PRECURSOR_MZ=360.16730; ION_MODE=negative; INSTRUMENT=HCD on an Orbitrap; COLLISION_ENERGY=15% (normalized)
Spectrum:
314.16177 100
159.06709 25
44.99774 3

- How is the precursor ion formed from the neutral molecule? [M+HCOO]-
- What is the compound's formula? C16H21N5O2
- Which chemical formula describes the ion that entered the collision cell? C17H22N5O4-
- In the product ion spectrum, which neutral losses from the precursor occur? CH2O2 (formic acid from the adduct) to 314.16177
- What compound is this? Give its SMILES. COCCC1(CNC(=O)Nc2cccc(-n3ccnn3)c2)CC1
